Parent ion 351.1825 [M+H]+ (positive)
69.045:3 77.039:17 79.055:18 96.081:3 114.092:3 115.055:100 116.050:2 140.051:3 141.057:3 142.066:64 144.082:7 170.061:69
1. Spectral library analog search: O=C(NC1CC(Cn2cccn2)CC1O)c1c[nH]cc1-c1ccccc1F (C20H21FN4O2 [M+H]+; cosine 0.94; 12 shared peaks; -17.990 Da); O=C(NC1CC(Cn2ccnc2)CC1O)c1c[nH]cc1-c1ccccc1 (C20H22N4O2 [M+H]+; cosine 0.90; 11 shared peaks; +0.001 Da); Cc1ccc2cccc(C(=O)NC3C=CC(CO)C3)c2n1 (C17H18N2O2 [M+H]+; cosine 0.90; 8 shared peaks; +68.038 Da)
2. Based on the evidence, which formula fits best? C20H22N4O2
3. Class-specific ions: 77.039 = phenyl
4. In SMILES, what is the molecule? O=C(NC1CC(Cn2cccn2)CC1O)c1c[nH]cc1-c1ccccc1
5. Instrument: Bruker timsTOF Pro 2
6. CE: 60 eV
7. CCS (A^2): 181.9
